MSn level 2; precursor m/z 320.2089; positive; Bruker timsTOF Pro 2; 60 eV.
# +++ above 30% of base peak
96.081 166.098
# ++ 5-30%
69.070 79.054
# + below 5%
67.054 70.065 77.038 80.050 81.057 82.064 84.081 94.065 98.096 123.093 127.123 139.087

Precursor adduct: [M+H]+. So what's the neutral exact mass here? 319.2008. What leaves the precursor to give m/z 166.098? C8H14N2O. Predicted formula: C16H25N5O2. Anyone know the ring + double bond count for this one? 7. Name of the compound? 2-[2-(4-cyclopropylpiperazin-1-yl)-2-oxoethyl]-2H,3H,5H,6H,7H,8H,9H-[1,2,4]triazolo[4,3-a]azepin-3-one. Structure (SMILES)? O=C(Cn1nc2n(c1=O)CCCCC2)N1CCN(C2CC2)CC1.
